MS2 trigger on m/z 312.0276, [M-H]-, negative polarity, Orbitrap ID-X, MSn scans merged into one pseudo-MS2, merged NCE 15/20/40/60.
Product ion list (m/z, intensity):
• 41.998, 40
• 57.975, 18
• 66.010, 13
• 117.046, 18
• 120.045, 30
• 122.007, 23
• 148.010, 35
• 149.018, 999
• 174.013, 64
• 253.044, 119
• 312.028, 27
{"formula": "C15H11N3OS2", "precursor_ion": "C15H10N3OS2-", "diagnostic_ions": "41.998 = cyanate", "groups": "amide; benzene ring; thiazole", "smiles": "c1ccc2nc(NC(=S)NC(=O)c3ccccc3)sc2c1"}
